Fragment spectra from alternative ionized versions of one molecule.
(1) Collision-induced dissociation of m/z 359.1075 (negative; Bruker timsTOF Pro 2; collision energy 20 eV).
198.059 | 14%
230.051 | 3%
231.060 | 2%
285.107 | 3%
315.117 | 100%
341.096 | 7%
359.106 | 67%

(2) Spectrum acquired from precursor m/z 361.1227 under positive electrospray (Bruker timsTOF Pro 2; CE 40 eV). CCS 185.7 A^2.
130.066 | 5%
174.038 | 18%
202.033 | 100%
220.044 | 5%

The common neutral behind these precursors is 360.1148 from 359.1075 as [M-H]-, 360.1154 from 361.1227 as [M+H]+.
FORMULA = C18H20N2O4S
FRAGMENTS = from the [M-H]- precursor, 341.096 C18H17N2O3S-; 315.117 C17H19N2O2S-
NAME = 2-{1-[2-(4-methylphenyl)-1,3-thiazol-4-yl]-N-(oxan-4-yl)formamido}acetic acid
SMILES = c1cc(-c2nc(C(=O)N(CC(=O)O)C3CCOCC3)cs2)ccc1C
